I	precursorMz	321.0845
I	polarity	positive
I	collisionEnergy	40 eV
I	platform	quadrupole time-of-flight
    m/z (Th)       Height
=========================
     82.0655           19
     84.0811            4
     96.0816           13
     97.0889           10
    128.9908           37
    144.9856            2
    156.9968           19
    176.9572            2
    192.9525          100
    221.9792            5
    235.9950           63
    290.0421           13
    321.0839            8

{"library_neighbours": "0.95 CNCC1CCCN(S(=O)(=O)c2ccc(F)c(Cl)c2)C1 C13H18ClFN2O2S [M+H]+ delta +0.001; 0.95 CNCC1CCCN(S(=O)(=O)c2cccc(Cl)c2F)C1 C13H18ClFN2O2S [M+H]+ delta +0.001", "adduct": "[M+H]+", "neutral_mass": "320.0762", "candidate_formulas": "C13H18ClFN2O2S (+3.3 ppm), C10H16N4O6S (-5.7 ppm), C10H22ClO7P (-6.1 ppm), C8H16ClF3N6S (-8.0 ppm); 81 CHNOPSFCl formulas within 10 ppm", "formula": "C13H18ClFN2O2S", "fragments": "290.0421 C12H14ClFNO2S+, 235.9950 C8H8ClFNO2S+, 221.9792 C7H6ClFNO2S+, 192.9525 C6H3ClFO2S+, 128.9908 C6H3ClF+, 97.0889 C6H11N+, 96.0816 C6H10N+, 82.0655 C5H8N+", "groups": "secondary amine; sulfonamide; benzene ring; piperidine; aryl fluoride; aryl chloride", "smiles": "CNCC1CCCN(S(=O)(=O)c2cc(F)ccc2Cl)C1"}
